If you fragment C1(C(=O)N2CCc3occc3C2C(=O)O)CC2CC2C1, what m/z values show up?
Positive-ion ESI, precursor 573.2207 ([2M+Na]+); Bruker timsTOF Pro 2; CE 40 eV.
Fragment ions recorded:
peak_mz, Relative intensity
298.105, 100
190.048, 18
149.058, 8
144.042, 7
CCS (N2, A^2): 229.3
